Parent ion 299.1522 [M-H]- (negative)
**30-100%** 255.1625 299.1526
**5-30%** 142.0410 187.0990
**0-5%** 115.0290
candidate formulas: C11H23F3N4S (-0.3 ppm), C13H21FN4O3 (-1.0 ppm), C16H20N4O2 (+2.8 ppm), C12H25FO7 (+3.5 ppm); 24 CHNOPSFCl formulas within 10 ppm
formula: C16H20N4O2
precursor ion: C16H19N4O2-
smiles: CN(C)c1nc(N2CCCC(C(=O)O)C2)nc2ccccc12
name: 1-[4-(dimethylamino)quinazolin-2-yl]piperidine-3-carboxylic acid
instrument: Bruker timsTOF Pro 2
collision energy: 20/40/60 eV combined
ccs: 182.4
